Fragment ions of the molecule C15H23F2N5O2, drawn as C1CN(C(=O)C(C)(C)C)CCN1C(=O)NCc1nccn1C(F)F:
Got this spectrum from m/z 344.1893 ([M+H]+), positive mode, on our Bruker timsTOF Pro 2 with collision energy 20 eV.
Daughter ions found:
idx	m/e	relative abundance
1	131.0422	7
2	171.1501	100
3	174.0482	73
4	344.1899	22
CCS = 171.1
